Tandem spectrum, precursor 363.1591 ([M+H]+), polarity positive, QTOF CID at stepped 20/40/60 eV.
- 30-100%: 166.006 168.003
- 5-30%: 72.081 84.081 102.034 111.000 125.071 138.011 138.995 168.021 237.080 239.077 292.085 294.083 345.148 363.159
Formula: C18H23ClN4O2
Name: 5-chloro-N-{[3-(2-methylpropyl)-1,2,4-oxadiazol-5-yl]methyl}-2-(pyrrolidine-1-carbonyl)aniline
Smiles: CC(C)Cc1noc(CNc2cc(Cl)ccc2C(=O)N2CCCC2)n1
